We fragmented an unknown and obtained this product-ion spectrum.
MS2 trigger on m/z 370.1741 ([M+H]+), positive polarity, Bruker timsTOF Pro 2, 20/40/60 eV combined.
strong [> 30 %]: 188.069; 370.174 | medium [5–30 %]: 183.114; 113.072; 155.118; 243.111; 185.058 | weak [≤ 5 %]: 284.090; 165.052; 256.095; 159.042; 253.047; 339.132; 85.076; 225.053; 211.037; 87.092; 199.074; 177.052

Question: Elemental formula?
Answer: C18H22F3N3O2
Question: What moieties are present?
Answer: amide; lactam; secondary amine; benzene ring; piperazine; trifluoromethyl
Question: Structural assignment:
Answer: CN1C(=O)CCC(C(=O)N2CCNCC2)C1c1ccc(C(F)(F)F)cc1
